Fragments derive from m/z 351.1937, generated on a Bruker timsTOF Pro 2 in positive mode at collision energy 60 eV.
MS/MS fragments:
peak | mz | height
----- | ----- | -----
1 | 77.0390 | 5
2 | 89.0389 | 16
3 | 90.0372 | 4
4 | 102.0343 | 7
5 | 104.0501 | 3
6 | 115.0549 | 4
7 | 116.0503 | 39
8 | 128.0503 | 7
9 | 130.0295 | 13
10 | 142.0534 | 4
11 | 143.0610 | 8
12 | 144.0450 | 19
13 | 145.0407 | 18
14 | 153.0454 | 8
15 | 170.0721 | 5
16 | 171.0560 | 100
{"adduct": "[M+H]+", "formula": "C19H22N6O", "smiles": "CC(C)c1nnc2n1CCN(C(=O)c1ccccc1-n1cccn1)C2C"}
